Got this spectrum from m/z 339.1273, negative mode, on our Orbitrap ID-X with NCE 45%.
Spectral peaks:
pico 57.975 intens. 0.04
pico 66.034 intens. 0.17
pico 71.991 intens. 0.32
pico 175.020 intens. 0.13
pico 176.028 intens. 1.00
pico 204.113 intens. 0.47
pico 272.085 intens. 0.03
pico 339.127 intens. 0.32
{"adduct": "[M-H]-", "neutral_mass": "340.1358", "formula": "C18H20N4OS", "precursor_ion": "C18H19N4OS-", "smiles": "CC(C)CC(C(=O)Nc1nc(-c2cccnc2)cs1)n1cccc1"}
